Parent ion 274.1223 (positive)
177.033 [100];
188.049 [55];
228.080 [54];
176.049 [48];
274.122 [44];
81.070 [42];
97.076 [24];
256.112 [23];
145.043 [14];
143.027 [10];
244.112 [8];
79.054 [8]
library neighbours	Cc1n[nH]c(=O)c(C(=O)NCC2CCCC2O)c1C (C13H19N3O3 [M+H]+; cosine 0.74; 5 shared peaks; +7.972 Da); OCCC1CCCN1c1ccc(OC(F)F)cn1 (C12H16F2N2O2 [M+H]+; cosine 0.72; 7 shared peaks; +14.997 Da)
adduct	[M+H]+
neutral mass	273.1147
formula	C11H19N3O3S
fragments	228.080 C9H14N3O2S+; 188.049 C6H10N3O2S+; 176.049 C5H10N3O2S+; 97.076 C5H9N2+; 81.070 C6H9+
smiles	Cc1nc(S(=O)(=O)N2CCCC2CCO)cn1C
instrument	Orbitrap ID-X
collision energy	30% (normalized)
